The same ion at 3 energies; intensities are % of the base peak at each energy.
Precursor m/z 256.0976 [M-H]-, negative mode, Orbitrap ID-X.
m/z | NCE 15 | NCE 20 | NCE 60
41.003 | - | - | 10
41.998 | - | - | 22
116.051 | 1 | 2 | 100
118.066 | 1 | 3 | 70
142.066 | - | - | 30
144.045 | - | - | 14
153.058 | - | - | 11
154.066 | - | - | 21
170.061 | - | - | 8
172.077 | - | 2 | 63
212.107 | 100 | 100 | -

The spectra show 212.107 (C14H14NO-) as the strongest signal at low energy, with 116.051 (C8H6N-) taking its place at high energy.
1. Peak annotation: 212.107 C14H14NO-; 172.077 C11H10NO-; 154.066 C11H8N-; 153.058 C11H7N-; 144.045 C9H6NO-; 142.066 C10H8N-; 118.066 C8H8N-; 116.051 C8H6N-
2. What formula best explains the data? C15H15NO3
3. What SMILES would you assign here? c12ccccc1C(C(=O)O)CN2C(=O)C1CC12CC2
